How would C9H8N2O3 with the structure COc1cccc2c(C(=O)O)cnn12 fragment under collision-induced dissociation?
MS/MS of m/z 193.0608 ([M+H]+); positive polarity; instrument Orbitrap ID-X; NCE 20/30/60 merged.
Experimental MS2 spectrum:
(193.0606,1.000) C9H9N2O3+ / (178.0372,0.571) C8H6N2O3+ / (94.0283,0.154) / (175.0502,0.140) C9H7N2O2+ / (95.0361,0.112) / (93.0443,0.093) / (126.0548,0.085) / (150.0421,0.072) C7H6N2O2+ / (123.0311,0.070) / (134.0473,0.065) C7H6N2O+ / (121.0392,0.063) / (79.0412,0.060)
